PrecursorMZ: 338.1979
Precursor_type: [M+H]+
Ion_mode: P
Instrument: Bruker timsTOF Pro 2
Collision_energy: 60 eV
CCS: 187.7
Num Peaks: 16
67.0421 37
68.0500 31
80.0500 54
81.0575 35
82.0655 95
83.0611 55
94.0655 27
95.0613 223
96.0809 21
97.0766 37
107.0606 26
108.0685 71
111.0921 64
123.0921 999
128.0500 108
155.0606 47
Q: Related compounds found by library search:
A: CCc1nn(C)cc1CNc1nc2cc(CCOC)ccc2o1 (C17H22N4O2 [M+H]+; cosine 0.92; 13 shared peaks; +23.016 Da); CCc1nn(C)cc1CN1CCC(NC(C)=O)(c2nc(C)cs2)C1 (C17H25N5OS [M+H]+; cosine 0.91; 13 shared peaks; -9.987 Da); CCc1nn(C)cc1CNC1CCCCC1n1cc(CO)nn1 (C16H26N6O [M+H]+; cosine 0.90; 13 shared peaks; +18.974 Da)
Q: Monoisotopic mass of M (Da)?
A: 337.1903
Q: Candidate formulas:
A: C19H23N5O (+1.1 ppm), C13H28ClN5O3 (+7.6 ppm), C11H24FN7O4 (+9.6 ppm); 24 CHNOPSFCl formulas within 10 ppm
Q: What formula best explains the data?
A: C19H23N5O
Q: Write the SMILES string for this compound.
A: C(=O)(NCC)c1cc(NCc2cn(C)nc2CC)nc2ccccc12
